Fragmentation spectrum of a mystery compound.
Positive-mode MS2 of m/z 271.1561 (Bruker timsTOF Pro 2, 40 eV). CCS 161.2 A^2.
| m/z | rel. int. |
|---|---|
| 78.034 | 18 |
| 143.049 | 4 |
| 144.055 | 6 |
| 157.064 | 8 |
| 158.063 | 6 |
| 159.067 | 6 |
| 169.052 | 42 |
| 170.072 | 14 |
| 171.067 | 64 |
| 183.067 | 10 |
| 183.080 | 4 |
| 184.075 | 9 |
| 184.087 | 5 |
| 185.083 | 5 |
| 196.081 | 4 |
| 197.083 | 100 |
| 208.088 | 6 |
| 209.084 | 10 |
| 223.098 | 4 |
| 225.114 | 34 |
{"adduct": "[M+H]+", "formula": "C15H18N4O", "smiles": "CCOC1CCCN(c2nc3ccccn3c2C#N)C1"}
